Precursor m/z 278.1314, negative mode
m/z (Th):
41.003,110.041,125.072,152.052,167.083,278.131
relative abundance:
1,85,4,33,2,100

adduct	[M-H]-
candidate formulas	C16H22ClNO (-1.1 ppm), C14H18FN3O2 (+1.3 ppm), C12H23FNO3P (-4.6 ppm); 7 CHNOPSFCl formulas within 5 ppm
formula	C14H18FN3O2
smiles	CCC1C(=O)NCCN1CC(=O)Nc1cccc(F)c1
name	2-(2-ethyl-3-oxopiperazin-1-yl)-N-(3-fluorophenyl)acetamide
instrument	Orbitrap ID-X
collision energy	NCE 20%
